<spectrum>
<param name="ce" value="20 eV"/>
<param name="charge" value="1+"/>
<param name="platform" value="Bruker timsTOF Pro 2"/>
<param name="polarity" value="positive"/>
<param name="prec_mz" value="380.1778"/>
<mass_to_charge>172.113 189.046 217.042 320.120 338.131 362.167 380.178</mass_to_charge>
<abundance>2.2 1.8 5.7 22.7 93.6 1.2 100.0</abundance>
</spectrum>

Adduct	[M+H]+
Candidate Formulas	C10H25F3N7O3P (-0.9 ppm), C22H22FN3O2 (+2.4 ppm), C22H25N3OS (-3.5 ppm), C27H22FN (-8.2 ppm); 77 CHNOPSFCl formulas within 10 ppm
Formula	C22H22FN3O2
Fragments	338.131 C19H17FN3O2+, 320.120 C19H15FN3O+, 217.042 C11H6FN2O2+
Groups	amide; benzene ring; aryl fluoride
Smiles	CCc1ccc(N(C(=O)c2nn(-c3ccc(F)cc3)ccc2=O)C(C)C)cc1
